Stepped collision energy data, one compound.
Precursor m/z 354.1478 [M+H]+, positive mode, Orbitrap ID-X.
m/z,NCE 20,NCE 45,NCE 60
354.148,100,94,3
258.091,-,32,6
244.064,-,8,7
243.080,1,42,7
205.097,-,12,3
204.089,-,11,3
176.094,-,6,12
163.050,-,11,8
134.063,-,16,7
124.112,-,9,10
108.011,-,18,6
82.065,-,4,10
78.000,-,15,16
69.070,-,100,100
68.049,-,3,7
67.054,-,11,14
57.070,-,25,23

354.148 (C16H24N3O4S+) dominates at low energy and 69.070 (C5H9+) at high energy.
Q: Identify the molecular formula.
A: C16H23N3O4S
Q: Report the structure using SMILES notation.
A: C(C)CCN(C)S(=O)(=O)c1cc(-c2nnc(C3CCCC3)o2)co1
